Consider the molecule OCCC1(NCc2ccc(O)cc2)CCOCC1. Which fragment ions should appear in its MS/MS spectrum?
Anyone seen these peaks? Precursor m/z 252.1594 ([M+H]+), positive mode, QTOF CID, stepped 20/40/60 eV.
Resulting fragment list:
77.0391 , 21 = C6H5+
79.0548 , 6 = C6H7+
81.0705 , 7 = C6H9+
91.0546 , 4 = C7H7+
93.0703 , 6 = C7H9+
107.0495 , 100 = C7H7O+
111.0809 , 2 = C7H11O+
146.1178 , 20 = C7H16NO2+
252.1596 , 4 = C14H22NO3+
